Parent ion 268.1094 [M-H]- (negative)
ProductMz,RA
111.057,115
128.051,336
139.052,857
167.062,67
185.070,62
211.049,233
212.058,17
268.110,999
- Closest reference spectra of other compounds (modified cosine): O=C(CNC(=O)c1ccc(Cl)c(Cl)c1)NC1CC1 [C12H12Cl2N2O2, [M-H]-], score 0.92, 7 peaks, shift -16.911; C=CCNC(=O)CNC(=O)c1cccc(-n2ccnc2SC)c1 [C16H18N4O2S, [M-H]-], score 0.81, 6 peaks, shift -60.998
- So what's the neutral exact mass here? 269.1164
- Candidate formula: C15H15N3O2
- Substructures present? amide; benzene ring; pyridine
- SMILES: C=CCNC(=O)CNC(=O)c1ccnc2ccccc12
- Known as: N-(prop-2-en-1-yl)-2-[(quinolin-4-yl)formamido]acetamide
- MS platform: Bruker timsTOF Pro 2
- Collision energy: 20 eV
- CCS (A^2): 174.4
